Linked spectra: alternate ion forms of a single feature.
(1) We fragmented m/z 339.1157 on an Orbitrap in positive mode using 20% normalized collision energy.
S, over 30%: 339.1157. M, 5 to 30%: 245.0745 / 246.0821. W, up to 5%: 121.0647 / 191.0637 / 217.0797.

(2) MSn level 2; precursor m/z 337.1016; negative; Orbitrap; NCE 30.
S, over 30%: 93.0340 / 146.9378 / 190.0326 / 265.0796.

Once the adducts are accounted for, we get 338.1084 from 339.1157 as [M+H]+, 338.1089 from 337.1016 as [M-H]-.
1. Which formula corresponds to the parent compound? C19H18N2O2S
2. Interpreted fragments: from the [M-H]- precursor, 265.0796 C16H13N2S-; 93.0340 C6H5O-
3. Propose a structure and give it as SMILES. Cc1nc(-c2ccc(NC(=O)C(C)Oc3ccccc3)cc2)cs1
